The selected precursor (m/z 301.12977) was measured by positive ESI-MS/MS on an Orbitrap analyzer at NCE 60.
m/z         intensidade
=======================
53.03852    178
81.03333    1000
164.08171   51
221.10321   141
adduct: [M+H]+
candidate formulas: C15H16N4O3 (+0.8 ppm), C9H22Cl2N6O (-2.4 ppm), C11H20F3N2O2P (+3.5 ppm); 17 CHNOPSFCl formulas within 5 ppm
formula: C15H16N4O3
smiles: Cc1cnc2c(c1NCc1ccco1)c(=O)n(C)c(=O)n2C
